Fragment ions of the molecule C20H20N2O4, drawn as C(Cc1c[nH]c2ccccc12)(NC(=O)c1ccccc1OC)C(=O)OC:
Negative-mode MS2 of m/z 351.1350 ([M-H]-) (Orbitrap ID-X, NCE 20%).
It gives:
moz = [114.0186, 158.0234, 175.0262, 190.0494, 222.0754, 351.1329]
y = [25, 176, 40, 991, 999, 31]
ann = ["C4H4NO3-", "C9H4NO2-", "", "C10H8NO3-", "C11H12NO4-", "C20H19N2O4-"]
